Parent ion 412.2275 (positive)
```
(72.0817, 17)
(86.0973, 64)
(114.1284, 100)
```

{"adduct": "[M+H]+", "formula": "C20H33N3O4S", "fragments": "114.1284 C7H16N+, 86.0973 C5H12N+, 72.0817 C4H10N+", "smiles": "CCCN(CCC)CC(=O)Nc1ccc(S(=O)(=O)N2CC(C)OC(C)C2)cc1", "instrument": "Bruker timsTOF Pro 2", "collision_energy": "60 eV", "ccs": "215.4"}
